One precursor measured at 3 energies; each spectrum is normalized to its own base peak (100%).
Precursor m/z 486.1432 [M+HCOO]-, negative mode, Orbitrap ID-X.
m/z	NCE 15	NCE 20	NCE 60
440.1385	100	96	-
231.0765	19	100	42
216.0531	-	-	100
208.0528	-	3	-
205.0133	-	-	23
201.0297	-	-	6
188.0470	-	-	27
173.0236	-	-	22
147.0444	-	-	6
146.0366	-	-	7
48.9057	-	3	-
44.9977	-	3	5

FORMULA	C23H24ClN3O4
SMILES	COc1ccc(-c2ccc(=O)n(CCCC(=O)Nc3cccc(Cl)c3C)n2)cc1OC
